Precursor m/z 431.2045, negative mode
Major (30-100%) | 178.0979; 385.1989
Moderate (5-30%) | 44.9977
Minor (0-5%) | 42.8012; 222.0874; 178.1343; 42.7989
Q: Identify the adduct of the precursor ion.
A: [M+HCOO]-
Q: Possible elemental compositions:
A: C19H26N6O3 (-0.9 ppm), C10H28FN10O3P (-1.2 ppm), C27H30S (-1.4 ppm), C19H29ClF2N4 (+3.7 ppm); 38 CHNOPSFCl formulas within 5 ppm
Q: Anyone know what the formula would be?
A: C19H26N6O3
Q: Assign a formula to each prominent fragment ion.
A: 385.1989 C19H25N6O3-, 178.0979 C9H12N3O-
Q: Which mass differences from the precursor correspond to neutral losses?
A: CH2O2 (formic acid from the adduct) to 385.1989
Q: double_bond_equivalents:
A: 10
Q: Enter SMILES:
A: Cn1cc(C2OCCCC2NC(=O)Nc2ccc(N3CCOCC3)nc2)cn1
Q: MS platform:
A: Orbitrap ID-X
Q: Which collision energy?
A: NCE 20%
